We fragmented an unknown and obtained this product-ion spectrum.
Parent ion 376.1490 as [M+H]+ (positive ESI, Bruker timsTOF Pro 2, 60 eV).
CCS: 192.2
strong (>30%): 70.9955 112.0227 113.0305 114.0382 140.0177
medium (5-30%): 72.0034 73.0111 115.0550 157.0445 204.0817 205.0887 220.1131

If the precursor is [M+H]+, then M = 376.1490 - 1.0073 = 375.1417 Da.
Formula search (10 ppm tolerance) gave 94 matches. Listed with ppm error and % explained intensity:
C19H22FN3O2S +0.1 ppm, 100%
C20H26NO2PS -1.2 ppm, 100%
C22H21N3OS +3.2 ppm, 100%
Fragment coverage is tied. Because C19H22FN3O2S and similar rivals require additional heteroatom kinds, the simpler C22H21N3OS is chosen (+3.2 ppm; RDBE 14).
Interpretation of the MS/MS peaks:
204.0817 C15H10N+, loss of C7H12N2OS
157.0445 C6H9N2OS+, loss of C16H13N
140.0177 C6H6NOS+, loss of C16H16N2
115.0550 C9H7+, loss of C13H15N3OS
114.0382 C5H8NS+, loss of C17H14N2O
113.0305 C5H7NS+, loss of C17H15N2O
112.0227 C5H6NS+, loss of C17H16N2O
Which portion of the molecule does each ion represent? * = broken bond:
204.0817 *C(c1ccccc1)c1c[nH]c2ccccc12
157.0445 *NC(=O)c1sc(C)nc1C
140.0177 *C(=O)c1sc(C)nc1C
114.0382 *c1sc(C)nc1C
Thus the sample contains N-[2-(1H-indol-3-yl)-2-phenylethyl]-2,4-dimethyl-1,3-thiazole-5-carboxamide (C22H21N3OS), drawn as Cc1nc(C)sc1C(=O)NCC(c1ccccc1)c1c[nH]c2ccccc12.
